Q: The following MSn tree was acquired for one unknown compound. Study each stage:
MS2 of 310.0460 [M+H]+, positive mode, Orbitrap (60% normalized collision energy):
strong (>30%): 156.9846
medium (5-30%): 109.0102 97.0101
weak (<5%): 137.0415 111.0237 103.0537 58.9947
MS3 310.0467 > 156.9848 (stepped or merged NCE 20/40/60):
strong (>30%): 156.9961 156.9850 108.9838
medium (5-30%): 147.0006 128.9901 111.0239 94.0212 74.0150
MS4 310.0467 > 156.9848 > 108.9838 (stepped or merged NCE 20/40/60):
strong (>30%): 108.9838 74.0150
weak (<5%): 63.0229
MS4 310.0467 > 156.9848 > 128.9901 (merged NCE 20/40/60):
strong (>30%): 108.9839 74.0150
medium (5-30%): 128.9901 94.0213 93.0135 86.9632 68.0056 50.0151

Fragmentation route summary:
C15H14ClFNOS+ -(C8H11NS)-> C7H3ClFO+ -(CHFO)-> C6H2Cl+
C15H14ClFNOS+ -(C8H11NS)-> C7H3ClFO+ -(CO)-> C6H3ClF+
1. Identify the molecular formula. C15H13ClFNOS
2. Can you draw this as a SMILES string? O=C(NCC1(c2ccsc2)CC1)c1ccc(F)cc1Cl
